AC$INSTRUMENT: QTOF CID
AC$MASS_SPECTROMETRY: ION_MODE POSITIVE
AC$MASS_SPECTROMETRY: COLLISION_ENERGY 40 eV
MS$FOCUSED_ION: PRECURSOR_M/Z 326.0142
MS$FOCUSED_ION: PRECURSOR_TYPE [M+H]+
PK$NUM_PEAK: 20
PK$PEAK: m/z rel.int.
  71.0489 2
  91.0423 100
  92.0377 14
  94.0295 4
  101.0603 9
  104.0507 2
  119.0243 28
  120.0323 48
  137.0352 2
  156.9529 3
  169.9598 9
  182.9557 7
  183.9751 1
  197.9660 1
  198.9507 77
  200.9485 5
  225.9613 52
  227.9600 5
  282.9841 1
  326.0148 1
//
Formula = C12H12BrN3O3
Smiles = COC1(c2nnc(-c3ccncc3Br)o2)CCOC1
